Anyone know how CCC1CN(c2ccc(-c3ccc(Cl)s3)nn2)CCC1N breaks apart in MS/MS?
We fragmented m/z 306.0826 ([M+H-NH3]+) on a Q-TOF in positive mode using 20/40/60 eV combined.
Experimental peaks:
# Tall [above 30% of base peak]
141.965,236.003,262.020,306.081
